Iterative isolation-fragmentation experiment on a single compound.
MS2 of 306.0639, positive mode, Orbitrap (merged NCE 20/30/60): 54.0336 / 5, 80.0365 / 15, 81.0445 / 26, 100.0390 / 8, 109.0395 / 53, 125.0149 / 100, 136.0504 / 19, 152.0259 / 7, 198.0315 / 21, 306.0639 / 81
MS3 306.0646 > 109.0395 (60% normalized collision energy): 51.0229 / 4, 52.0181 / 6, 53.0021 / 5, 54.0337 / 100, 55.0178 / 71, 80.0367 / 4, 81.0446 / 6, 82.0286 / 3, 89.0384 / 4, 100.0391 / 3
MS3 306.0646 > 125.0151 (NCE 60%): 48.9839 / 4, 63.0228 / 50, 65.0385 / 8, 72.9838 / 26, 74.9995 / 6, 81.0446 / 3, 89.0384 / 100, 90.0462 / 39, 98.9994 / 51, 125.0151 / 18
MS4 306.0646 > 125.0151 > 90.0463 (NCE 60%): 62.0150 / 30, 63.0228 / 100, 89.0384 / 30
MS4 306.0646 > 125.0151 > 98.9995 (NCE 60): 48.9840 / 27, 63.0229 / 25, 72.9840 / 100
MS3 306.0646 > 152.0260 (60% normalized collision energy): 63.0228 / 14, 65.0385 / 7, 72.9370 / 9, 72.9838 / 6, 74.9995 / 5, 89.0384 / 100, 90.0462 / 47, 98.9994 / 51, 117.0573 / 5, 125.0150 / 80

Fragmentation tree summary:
C14H13ClN3O3+ -(C9H8ClNO2)-> C5H5N2O+
C14H13ClN3O3+ -(C7H7N3O3)-> C7H6Cl+ -(Cl)-> C7H6+
C14H13ClN3O3+ -(C7H7N3O3)-> C7H6Cl+ -(C2H2)-> C5H4Cl+
C14H13ClN3O3+ -(C6H6N2O3)-> C8H7ClN+
ADDUCT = [M+H]+
FORMULA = C14H12ClN3O3
SMILES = O=C(O)CN(Cc1ccc(Cl)cc1)C(=O)c1ccnnc1
